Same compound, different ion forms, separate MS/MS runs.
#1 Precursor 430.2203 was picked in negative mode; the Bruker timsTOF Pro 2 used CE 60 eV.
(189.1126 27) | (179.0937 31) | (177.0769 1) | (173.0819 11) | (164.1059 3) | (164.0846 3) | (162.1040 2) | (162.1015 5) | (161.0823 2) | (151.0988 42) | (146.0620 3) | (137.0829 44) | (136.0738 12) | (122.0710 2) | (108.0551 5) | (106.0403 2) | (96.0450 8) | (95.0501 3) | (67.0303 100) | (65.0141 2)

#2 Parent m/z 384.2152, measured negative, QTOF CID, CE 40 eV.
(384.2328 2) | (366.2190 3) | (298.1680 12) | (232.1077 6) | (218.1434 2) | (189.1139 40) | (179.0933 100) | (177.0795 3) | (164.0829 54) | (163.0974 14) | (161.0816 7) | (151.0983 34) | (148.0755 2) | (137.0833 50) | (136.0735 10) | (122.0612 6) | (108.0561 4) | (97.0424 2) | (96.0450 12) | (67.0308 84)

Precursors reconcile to 385.2221 from 430.2203 as [M+HCOO]-; 385.2225 from 384.2152 as [M-H]-.
{"formula": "C19H27N7O2", "fragments": "from the [M+HCOO]- precursor, 179.0937 C8H11N4O-; 151.0988 C7H11N4-; 137.0829 C6H9N4-; 96.0450 C5H6NO-; 67.0303 C3H3N2-", "smiles": "CN(C)c1cc(N2CC(O)CC2CNC(=O)C2CC(n3cccn3)C2)ncn1"}
